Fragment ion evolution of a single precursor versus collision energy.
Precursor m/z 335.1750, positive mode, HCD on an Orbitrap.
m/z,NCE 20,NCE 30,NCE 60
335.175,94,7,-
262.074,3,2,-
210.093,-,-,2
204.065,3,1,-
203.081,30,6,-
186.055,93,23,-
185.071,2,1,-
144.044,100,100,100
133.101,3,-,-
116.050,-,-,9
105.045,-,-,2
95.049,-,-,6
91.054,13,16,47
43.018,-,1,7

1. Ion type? [M+H]+
2. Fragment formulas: 203.081 C11H11N2O2+; 186.055 C11H8NO2+; 144.044 C9H6NO+; 91.054 C7H7+
3. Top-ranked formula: C21H22N2O2
4. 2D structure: c1(C)onc(-c2ccccc2)c1C(=O)NC(C)CCc1ccccc1
